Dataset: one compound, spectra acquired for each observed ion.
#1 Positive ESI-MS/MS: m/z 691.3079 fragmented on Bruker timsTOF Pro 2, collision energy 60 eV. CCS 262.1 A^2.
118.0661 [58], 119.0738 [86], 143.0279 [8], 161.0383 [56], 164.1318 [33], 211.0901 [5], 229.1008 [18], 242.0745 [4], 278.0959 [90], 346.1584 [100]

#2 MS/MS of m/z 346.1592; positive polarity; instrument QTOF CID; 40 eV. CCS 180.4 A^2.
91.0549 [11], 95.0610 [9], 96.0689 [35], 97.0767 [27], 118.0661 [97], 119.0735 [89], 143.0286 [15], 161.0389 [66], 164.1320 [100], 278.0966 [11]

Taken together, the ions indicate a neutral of 345.1503 from 691.3079 as [2M+H]+, 345.1519 from 346.1592 as [M+H]+.
Proposed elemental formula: C18H23N3O2S
Write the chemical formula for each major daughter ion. from the [M+H]+ precursor, 164.1320 C10H16N2+; 119.0735 C8H9N+; 118.0661 C8H8N+; 97.0767 C5H9N2+; 96.0689 C5H8N2+
SMILES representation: Cc1nn(CC2CCC2)c(C)c1S(=O)(=O)N1CCc2ccccc21
